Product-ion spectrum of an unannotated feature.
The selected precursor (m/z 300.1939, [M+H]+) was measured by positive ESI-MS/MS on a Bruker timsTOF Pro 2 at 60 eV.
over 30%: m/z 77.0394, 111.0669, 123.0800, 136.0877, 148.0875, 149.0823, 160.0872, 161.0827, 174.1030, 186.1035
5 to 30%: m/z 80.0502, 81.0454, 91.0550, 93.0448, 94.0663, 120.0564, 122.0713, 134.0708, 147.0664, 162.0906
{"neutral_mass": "299.1858", "fragments": "186.1035 C11H12N3+; 174.1030 C10H12N3+; 161.0827 C8H9N4+; 160.0872 C9H10N3+; 148.0875 C8H10N3+; 136.0877 C7H10N3+; 123.0800 C6H9N3+; 111.0669 C4H7N4+", "formula": "C15H21N7", "smiles": "C1C(C2CC2)C(c2nc(C3CC3)n[nH]2)CN1c1ncnn1C"}
